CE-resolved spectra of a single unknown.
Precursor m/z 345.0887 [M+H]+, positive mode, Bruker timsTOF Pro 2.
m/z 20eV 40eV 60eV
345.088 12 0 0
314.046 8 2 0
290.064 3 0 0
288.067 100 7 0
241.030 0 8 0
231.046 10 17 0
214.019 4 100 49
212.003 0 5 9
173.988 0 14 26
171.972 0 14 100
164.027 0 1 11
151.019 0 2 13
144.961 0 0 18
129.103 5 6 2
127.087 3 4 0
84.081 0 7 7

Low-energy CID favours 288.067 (C12H16Cl2N3O+), whereas high-energy CID favours 171.972 (C7H4Cl2N+).
{"fragments": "288.067 C12H16Cl2N3O+; 231.046 C10H13Cl2N2+; 214.019 C10H10Cl2N+; 173.988 C7H6Cl2N+; 171.972 C7H4Cl2N+; 164.027 C9H7ClN+; 144.961 C6H3Cl2+", "formula": "C14H18Cl2N4O2", "smiles": "CNC(=O)NCC(=O)NC1CCN(c2ccc(Cl)cc2Cl)C1"}
